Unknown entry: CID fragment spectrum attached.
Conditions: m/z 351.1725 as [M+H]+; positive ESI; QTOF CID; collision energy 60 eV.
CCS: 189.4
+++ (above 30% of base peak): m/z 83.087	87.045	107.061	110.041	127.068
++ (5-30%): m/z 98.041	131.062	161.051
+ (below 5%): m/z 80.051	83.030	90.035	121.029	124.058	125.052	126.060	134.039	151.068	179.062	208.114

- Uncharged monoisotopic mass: 350.1642
- m/z 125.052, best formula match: C6H6FN2+
- Fragment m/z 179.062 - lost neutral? C9H16O3
- Neutral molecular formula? C18H23FN2O4
- What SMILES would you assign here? c1c(NC(=O)C2COCCO2)ccc(F)c1NC(=O)C1CCCCC1
- Substance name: N-(3-cyclohexaneamido-4-fluorophenyl)-1,4-dioxane-2-carboxamide
